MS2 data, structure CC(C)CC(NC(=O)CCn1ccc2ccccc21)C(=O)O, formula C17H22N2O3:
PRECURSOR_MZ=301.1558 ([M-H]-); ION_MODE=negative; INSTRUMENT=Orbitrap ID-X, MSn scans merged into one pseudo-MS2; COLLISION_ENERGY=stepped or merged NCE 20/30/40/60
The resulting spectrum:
peaks <- data.frame(x = c(82.0658, 116.0500, 130.0866, 140.1075, 184.0966, 301.1538),
  y = c(3, 100, 22, 19, 34, 5),
  annotation = c("C5H8N-", "C8H6N-", "C6H12NO2-", "C8H14NO-", "C9H14NO3-", "C17H21N2O3-"))
